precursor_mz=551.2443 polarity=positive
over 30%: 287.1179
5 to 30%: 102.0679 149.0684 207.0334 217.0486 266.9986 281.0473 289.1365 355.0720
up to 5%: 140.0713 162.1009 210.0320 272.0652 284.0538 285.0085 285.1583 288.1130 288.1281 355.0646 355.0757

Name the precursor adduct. [2M+Na]+
Deduce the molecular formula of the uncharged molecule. C14H17FN2O2
Major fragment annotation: 149.0684 C6H10N2NaO+
Can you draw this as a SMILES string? CC(C)(C)Cc1nnc(COc2ccccc2F)o1
MS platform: Bruker timsTOF Pro 2
Which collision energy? 40 eV
CCS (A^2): 226.5
